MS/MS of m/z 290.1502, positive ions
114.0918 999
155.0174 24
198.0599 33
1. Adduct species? [M+H]+
2. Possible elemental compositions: C15H19N3O3 (+1.0 ppm), C8H19N9OS (-1.4 ppm), C10H19F4N3O2 (+5.5 ppm), C15H19F4N (-8.4 ppm); 19 CHNOPSFCl formulas within 10 ppm
3. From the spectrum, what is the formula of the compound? C15H19N3O3
4. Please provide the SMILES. COc1cccc(-c2noc(CN3CCOCC3C)n2)c1
5. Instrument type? Bruker timsTOF Pro 2
6. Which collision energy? 20 eV
7. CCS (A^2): 173.3
